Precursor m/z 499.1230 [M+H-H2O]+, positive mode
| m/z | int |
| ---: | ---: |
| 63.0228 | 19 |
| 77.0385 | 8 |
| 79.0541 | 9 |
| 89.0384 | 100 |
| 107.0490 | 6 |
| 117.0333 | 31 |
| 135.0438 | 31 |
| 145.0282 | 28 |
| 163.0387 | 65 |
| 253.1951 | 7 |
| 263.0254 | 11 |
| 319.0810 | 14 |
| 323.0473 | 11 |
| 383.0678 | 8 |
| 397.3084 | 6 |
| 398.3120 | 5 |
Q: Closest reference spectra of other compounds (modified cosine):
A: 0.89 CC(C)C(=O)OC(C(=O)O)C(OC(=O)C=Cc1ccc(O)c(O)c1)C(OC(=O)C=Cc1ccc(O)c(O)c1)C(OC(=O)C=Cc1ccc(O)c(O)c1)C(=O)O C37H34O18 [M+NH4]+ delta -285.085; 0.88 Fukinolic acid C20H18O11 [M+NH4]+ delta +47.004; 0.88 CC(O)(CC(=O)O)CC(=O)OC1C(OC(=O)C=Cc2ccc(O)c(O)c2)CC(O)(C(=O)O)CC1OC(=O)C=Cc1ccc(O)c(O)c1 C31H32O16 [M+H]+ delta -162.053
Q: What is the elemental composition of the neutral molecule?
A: C25H24O12
Q: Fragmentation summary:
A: 319.0810 C16H15O7+, 163.0387 C9H7O3+, 145.0282 C9H5O2+, 135.0438 C8H7O2+, 117.0333 C8H5O+, 89.0384 C7H5+, 77.0385 C6H5+, 63.0228 C5H3+
Q: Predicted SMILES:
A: O=C(C=Cc1ccc(O)c(O)c1)OC1C(O)CC(OC(=O)C=Cc2ccc(O)c(O)c2)(C(=O)O)CC1O
Q: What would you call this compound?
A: 1,4-Dicaffeoylquinic acid
Q: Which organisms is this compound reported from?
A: Echinacea angustifolia, Echinacea purpurea, Echinacea pallida and 7 more
Q: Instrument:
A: Orbitrap ID-X, MSn scans merged into one pseudo-MS2
Q: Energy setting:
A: NCE 20/30/40/60 merged
